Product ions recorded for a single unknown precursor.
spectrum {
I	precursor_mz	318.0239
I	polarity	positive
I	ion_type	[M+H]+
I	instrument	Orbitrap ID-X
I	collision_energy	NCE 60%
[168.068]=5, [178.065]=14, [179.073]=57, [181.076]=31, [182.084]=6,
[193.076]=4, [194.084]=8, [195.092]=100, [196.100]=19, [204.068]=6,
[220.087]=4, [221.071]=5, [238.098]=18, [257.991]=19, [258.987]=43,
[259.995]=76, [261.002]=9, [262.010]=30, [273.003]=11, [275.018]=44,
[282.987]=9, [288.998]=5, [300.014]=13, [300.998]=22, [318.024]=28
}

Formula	C14H12BrN3O
Smiles	Nc1ncc(Br)cc1-c1ccc2c(c1)CCNC2=O
